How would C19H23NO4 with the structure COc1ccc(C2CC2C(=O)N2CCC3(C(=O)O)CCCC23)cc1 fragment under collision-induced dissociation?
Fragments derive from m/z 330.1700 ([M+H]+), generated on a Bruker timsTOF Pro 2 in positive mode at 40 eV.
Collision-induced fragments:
m/z 160.0528/100.0, 110.0969/38.9, 175.0759/36.3, 147.0811/30.9, 157.0659/24.4, 91.0547/18.1, 143.0494/11.0, 132.0567/9.6, 144.0571/9.2, 156.1022/7.0, 115.0543/5.8, 138.0926/5.7, 142.0411/5.6, 107.0495/4.2, 117.0712/3.9, 119.0874/3.2, 131.0479/2.1, 125.0394/2.0.
Ion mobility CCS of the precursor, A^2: 179.1
